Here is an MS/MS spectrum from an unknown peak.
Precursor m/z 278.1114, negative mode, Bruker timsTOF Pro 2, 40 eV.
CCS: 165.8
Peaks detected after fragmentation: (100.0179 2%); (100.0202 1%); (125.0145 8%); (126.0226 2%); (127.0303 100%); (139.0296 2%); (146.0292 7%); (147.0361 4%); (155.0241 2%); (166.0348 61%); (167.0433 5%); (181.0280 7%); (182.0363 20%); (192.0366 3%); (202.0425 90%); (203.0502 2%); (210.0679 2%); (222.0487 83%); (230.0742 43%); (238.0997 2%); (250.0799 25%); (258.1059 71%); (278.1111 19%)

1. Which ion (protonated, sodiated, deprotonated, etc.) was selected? [M-H]-
2. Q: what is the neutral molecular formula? C14H15F2N3O
3. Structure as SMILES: CCC1CCN1C(=O)c1ccc2[nH]c(C(F)F)nc2c1
4. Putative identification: 2-(difluoromethyl)-5-(2-ethylazetidine-1-carbonyl)-1H-1,3-benzodiazole
